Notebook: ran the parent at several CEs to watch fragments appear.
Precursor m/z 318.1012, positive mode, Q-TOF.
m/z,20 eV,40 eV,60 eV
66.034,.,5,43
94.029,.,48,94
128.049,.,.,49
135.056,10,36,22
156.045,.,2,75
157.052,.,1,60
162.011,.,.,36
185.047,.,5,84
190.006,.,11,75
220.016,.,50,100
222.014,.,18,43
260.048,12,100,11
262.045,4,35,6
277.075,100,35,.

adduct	[M+H]+
formula	C16H16ClN3O2
smiles	Cc1ncc(C(=O)N2CC(C)Oc3c(Cl)cccc32)c(C)n1
